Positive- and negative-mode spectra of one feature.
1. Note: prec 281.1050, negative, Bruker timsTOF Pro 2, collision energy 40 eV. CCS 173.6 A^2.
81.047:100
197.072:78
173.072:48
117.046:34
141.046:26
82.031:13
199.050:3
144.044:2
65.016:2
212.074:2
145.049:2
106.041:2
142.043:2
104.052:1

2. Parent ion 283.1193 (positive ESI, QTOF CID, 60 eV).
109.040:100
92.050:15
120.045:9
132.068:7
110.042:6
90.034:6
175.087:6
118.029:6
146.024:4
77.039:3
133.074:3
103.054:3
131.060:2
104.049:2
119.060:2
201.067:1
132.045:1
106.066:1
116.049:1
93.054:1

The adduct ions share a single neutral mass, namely 282.1123 from 281.1050 as [M-H]-; 282.1120 from 283.1193 as [M+H]+.
Question: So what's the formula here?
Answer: C15H14N4O2
Question: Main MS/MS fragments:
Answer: from the [M+H]+ precursor, 132.068 C8H8N2+; 120.045 C7H6NO+; 109.040 C5H5N2O+; 92.050 C6H6N+; 90.034 C6H4N+
Question: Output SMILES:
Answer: Cc1cc(C(=O)Nc2cccc(-c3ncc(C)o3)c2)[nH]n1
